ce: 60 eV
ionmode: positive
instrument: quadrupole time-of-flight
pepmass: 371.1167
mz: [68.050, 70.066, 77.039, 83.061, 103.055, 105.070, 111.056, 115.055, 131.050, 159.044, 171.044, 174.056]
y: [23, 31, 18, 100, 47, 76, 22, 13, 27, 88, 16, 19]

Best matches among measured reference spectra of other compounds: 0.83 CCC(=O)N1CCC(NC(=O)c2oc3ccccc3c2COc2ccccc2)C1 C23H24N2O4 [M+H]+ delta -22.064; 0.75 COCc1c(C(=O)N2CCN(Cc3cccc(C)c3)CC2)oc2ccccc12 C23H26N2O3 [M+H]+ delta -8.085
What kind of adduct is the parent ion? [M+H]+
Which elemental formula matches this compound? C20H19ClN2O3
Which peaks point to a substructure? 77.039 = phenyl, 70.066 = pyrrolinium (proline/pyrrolidine immonium)
SMILES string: O=C(NC1CCNC1)c1oc2ccccc2c1COc1ccccc1Cl
